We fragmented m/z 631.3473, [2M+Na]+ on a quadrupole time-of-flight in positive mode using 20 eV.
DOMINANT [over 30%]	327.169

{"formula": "C17H24N2O3", "fragments": "327.169 C17H24N2NaO3+"}
